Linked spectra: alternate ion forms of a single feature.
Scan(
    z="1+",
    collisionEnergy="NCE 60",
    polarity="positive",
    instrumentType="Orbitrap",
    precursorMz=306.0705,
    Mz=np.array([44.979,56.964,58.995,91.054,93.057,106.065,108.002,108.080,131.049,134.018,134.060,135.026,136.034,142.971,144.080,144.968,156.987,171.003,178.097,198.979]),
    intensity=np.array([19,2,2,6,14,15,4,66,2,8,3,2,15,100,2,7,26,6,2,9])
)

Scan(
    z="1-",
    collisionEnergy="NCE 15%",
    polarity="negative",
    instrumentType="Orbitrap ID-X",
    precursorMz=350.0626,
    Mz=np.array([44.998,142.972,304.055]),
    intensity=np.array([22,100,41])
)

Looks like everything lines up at 305.0632 from 306.0705 as [M+H]+, 305.0644 from 350.0626 as [M+HCOO]- neutral.
1. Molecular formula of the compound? C16H16ClNOS
2. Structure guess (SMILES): c1(NC(=O)CCSc2ccc(Cl)cc2)ccc(C)cc1
